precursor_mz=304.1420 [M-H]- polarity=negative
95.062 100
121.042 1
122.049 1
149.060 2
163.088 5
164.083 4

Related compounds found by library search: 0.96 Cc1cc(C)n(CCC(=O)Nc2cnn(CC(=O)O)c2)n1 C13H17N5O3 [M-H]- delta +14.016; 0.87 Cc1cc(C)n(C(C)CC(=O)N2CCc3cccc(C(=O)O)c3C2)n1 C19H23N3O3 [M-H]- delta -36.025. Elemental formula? C14H19N5O3. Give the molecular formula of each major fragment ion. 164.083 C8H10N3O-; 163.088 C9H11N2O-; 95.062 C5H7N2-. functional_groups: carboxylic acid, amide, pyrazole. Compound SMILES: Cc1cc(C)n(C(C)CC(=O)Nc2cnn(CC(=O)O)c2)n1. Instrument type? Bruker timsTOF Pro 2. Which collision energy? 40 eV. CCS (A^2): 174.2.
